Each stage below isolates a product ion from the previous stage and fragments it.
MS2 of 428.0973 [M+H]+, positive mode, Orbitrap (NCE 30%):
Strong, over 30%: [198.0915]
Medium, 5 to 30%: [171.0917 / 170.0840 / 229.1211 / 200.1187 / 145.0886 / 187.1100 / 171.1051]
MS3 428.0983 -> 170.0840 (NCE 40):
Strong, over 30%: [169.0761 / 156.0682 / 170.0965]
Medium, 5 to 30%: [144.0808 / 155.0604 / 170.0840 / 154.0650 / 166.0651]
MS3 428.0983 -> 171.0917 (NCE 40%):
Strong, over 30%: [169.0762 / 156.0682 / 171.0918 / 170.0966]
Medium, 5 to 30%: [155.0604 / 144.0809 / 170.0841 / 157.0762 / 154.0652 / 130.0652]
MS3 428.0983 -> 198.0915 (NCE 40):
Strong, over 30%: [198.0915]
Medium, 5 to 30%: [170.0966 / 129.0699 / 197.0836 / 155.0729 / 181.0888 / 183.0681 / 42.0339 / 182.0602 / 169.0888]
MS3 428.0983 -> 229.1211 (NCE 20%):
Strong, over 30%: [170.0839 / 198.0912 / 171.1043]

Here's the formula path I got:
C21H23BrN3O2+ -(C10H13BrNO2)-> C11H10N2+
C21H23BrN3O2+ -(C10H12BrNO2)-> C11H11N2+
C21H23BrN3O2+ -(C8H8BrO)-> C13H15N3O+
formula	C21H22BrN3O2
smiles	O(CC(=O)NN=Cc1c(C)n(C)c2ccccc12)c1c(C)cc(Br)cc1C
